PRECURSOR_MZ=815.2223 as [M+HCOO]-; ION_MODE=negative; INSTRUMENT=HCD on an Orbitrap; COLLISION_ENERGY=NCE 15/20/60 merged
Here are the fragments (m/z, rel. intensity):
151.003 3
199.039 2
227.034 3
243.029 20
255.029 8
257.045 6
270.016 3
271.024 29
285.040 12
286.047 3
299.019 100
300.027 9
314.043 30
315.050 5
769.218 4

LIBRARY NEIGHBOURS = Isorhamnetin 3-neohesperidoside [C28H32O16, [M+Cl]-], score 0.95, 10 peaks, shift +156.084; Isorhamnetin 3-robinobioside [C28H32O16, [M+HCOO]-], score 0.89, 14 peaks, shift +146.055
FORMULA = C34H42O20
PRECURSOR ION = C35H43O22-
DIAGNOSTIC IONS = 151.003 = flavonoid A-ring RDA ion (1,3A-)
RDBE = 14
CLASS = Flavonoids / Flavonoid glycosides
NAME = Typhaneoside
SMILES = COc1cc(-c2oc3cc(O)cc(O)c3c(=O)c2OC2OC(COC3OC(C)C(O)C(O)C3O)C(O)C(O)C2OC2OC(C)C(O)C(O)C2O)ccc1O
REPORTED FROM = Calendula officinalis
